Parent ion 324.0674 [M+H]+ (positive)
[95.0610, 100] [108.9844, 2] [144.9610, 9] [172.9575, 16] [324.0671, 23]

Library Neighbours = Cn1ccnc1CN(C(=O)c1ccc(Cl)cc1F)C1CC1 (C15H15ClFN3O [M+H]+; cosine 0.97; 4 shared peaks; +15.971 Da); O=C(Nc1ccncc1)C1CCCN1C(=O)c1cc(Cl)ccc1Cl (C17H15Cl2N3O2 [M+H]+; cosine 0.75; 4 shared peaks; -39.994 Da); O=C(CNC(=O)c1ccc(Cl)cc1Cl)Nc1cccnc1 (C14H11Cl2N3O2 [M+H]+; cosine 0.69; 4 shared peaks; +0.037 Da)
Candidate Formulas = C6H13F4N7S2 (-2.7 ppm), C15H15Cl2N3O (+2.8 ppm), C8H16F3N3O3S2 (+5.0 ppm); 80 CHNOPSFCl formulas within 10 ppm
Formula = C15H15Cl2N3O
Precursor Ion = C15H16Cl2N3O+
Rdbe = 9
Name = 3,5-dichloro-N-cyclopropyl-N-[(1-methyl-1H-imidazol-2-yl)methyl]benzamide
Smiles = Cn1ccnc1CN(C(=O)c1cc(Cl)cc(Cl)c1)C1CC1
Instrument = Bruker timsTOF Pro 2
Collision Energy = stepped 20/40/60 eV
Ccs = 175.6
